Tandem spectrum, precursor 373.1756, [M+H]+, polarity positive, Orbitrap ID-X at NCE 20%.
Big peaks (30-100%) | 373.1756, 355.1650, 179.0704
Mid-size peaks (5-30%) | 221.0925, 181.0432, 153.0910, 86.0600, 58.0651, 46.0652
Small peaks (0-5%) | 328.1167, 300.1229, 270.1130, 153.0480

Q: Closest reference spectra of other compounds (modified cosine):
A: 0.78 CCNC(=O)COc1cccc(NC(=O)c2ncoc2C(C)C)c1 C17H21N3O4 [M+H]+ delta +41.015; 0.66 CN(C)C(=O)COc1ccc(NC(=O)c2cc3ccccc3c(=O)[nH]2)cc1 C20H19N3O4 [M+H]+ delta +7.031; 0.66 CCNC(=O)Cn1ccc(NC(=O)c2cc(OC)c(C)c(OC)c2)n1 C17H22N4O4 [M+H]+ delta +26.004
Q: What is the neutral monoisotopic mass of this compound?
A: 372.1685
Q: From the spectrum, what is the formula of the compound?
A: C20H24N2O5
Q: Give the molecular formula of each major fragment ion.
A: 355.1650 C20H23N2O4+, 270.1130 C16H16NO3+, 221.0925 C11H13N2O3+, 179.0704 C10H11O3+, 153.0910 C9H13O2+, 86.0600 C4H8NO+, 58.0651 C3H8N+, 46.0652 C2H8N+
Q: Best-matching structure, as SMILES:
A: N(C(=O)c1cc(OC)c(C)c(OC)c1)c1cccc(OCC(=O)N(C)C)c1
